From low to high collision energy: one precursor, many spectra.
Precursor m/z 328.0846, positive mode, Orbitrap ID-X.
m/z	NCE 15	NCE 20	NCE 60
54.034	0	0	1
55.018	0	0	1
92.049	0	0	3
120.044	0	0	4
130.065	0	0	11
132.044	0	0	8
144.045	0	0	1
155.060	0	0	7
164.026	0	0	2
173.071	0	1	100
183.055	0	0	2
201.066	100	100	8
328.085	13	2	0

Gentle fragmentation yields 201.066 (C11H9N2O2+) as the main ion, while stronger fragmentation makes 173.071 (C10H9N2O+) the main ion.
Q: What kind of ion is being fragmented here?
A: [M+H]+
Q: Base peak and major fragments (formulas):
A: 201.066 C11H9N2O2+, 173.071 C10H9N2O+, 130.065 C9H8N+
Q: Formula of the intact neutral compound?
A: C17H14ClN3O2
Q: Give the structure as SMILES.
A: Clc1cccc(NC(=O)CCc2nc(=O)c3ccccc3[nH]2)c1
